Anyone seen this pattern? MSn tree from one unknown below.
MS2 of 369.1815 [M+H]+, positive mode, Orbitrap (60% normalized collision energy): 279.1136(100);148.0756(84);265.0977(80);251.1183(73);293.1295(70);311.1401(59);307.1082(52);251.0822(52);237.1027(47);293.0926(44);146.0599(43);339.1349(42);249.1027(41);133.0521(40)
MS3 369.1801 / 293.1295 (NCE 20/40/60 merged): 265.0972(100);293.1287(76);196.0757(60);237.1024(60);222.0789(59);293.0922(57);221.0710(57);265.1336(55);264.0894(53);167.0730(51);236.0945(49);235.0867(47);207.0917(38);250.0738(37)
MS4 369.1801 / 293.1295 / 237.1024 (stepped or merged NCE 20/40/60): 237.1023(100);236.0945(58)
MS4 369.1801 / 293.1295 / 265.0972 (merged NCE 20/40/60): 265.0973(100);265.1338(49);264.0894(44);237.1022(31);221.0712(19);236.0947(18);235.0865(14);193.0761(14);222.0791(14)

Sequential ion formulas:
C21H25N2O4+, minus C3H8O2 gives C18H17N2O2+, minus C3H4O gives C15H13N2O+
C21H25N2O4+, minus C3H8O2 gives C18H17N2O2+, minus C2H4 gives C16H13N2O2+
Candidate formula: C21H24N2O4. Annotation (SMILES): n1c(-c2cc(OC)c(OC)c(OC)c2)c(-c2ccc(OCC)cc2)cn1C. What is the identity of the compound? Tubulin inhibitor 1.
